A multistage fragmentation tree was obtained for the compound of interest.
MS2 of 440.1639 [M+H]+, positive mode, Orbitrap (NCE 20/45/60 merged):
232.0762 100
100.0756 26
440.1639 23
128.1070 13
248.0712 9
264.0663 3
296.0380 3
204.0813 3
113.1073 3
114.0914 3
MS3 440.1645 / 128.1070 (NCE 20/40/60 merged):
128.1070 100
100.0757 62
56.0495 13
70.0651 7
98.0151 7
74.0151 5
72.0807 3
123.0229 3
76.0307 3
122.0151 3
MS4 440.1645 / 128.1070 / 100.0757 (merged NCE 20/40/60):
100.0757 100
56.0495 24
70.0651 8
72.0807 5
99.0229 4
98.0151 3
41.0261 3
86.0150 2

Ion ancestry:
C23H26N3O4S+, minus C16H12N2O3S gives C7H14NO+, minus C2H4 gives C5H10NO+
What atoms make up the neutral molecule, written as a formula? C23H25N3O4S
Tentative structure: O=c1[nH]c2c(c3ccccc13)Cc1cc(S(=O)(=O)NCCCN3CCOCC3)ccc1-2
